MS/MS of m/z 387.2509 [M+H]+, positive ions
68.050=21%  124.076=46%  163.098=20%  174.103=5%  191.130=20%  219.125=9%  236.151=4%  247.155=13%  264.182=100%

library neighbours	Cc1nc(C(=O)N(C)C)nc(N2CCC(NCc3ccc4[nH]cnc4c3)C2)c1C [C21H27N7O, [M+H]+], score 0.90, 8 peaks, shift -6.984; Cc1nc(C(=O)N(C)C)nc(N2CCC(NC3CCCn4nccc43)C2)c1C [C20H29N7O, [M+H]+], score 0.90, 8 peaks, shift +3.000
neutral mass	386.2430
formula	C20H30N6O2
rdbe	9
smiles	CCc1onc(C)c1CNC1CCN(c2nc(C(=O)N(C)C)nc(C)c2C)C1
instrument	Bruker timsTOF Pro 2
collision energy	40 eV
ccs	187.3
